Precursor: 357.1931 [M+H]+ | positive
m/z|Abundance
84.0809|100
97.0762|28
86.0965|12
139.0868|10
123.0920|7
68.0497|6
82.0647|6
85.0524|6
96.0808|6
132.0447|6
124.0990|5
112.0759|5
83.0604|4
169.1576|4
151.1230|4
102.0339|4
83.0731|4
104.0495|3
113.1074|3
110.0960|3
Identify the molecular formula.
C19H24N4O3
Note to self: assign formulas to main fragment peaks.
139.0868 C7H11N2O+; 123.0920 C7H11N2+; 97.0762 C5H9N2+; 86.0965 C5H12N+; 84.0809 C5H10N+
Translate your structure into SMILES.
c1ccc(OCC(=O)N2CCN(C3CCCCNC3=O)CC2)c(C#N)c1
Best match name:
2-{2-oxo-2-[4-(2-oxoazepan-3-yl)piperazin-1-yl]ethoxy}benzonitrile
Instrument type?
Bruker timsTOF Pro 2
Collision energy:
60 eV
CCS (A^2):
183.6
